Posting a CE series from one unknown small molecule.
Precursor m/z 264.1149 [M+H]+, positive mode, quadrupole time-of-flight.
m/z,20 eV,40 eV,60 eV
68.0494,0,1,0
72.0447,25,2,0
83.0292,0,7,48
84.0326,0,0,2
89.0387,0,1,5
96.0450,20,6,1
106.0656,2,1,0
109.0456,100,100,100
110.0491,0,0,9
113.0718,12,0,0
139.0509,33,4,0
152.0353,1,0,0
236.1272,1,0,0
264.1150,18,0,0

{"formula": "C13H14FN3O2", "smiles": "c1c(C)noc1CNC(=O)NCc1ccc(F)cc1"}
